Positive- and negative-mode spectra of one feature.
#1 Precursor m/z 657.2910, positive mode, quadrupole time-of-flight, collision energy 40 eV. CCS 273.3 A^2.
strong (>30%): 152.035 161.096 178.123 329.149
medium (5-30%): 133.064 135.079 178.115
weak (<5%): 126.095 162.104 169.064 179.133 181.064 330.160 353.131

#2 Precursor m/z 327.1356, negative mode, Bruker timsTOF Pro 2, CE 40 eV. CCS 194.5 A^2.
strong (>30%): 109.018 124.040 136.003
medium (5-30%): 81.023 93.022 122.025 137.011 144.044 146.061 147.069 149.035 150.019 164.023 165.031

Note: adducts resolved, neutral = 328.1419 from 657.2910 as [2M+H]+; 328.1429 from 327.1356 as [M-H]-.
Anyone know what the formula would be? C18H20N2O4
Note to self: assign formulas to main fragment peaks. from the [2M+H]+ precursor, 329.149 C18H21N2O4+; 178.123 C11H16NO+; 161.096 C11H13O+; 152.035 C7H6NO3+; 133.064 C9H9O+
Which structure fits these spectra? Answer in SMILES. CCOc1ccc(C2CC2NC(=O)c2c[nH]c(=O)cc2OC)cc1
